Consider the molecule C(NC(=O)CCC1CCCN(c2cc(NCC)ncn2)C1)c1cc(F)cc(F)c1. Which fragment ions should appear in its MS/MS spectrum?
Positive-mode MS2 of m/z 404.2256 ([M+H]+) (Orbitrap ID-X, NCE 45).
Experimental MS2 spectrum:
strong (>30%): 217.1449 261.1708 404.2255
medium (5-30%): 127.0354 139.0977 151.0977 205.1447
weak (<5%): 233.1751 243.1603
